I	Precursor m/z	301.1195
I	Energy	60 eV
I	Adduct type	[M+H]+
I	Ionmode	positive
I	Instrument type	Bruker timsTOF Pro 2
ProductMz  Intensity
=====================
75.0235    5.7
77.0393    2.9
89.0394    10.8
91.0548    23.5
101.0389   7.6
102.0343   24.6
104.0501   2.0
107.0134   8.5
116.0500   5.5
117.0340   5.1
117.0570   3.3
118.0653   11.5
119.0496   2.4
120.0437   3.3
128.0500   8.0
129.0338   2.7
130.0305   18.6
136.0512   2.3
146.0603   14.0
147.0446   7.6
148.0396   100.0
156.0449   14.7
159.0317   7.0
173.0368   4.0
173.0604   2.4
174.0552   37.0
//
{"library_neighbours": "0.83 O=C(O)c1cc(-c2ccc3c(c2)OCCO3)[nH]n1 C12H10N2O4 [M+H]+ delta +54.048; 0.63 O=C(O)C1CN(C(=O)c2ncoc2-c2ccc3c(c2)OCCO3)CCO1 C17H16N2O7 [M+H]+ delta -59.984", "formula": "C16H16N2O4", "diagnostic_ions": "77.0393 = phenyl", "groups": "ester, benzene ring, pyrazole", "name": "cyclopropylmethyl 3-(2,3-dihydro-1,4-benzodioxin-6-yl)-1H-pyrazole-5-carboxylate", "smiles": "O(CC1CC1)C(=O)c1cc(-c2ccc3c(c2)OCCO3)n[nH]1"}
